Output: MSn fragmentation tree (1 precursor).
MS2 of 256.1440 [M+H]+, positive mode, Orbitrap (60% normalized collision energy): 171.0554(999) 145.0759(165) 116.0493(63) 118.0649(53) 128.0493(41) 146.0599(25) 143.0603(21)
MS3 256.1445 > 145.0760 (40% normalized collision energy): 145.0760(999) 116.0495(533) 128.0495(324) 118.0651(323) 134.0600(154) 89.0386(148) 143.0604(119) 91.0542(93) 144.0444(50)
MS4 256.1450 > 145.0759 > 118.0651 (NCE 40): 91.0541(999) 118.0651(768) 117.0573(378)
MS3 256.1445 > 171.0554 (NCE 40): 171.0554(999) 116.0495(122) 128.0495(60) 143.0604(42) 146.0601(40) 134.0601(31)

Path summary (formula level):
C15H18N3O+ -(C6H9NO)-> C9H9N2+ -(CHN)-> C8H8N+
C15H18N3O+ -(C5H11N)-> C10H7N2O+
Formula: C15H17N3O
Smiles: O=C(Nc1cnc2ccccc2c1)NC1CCCC1
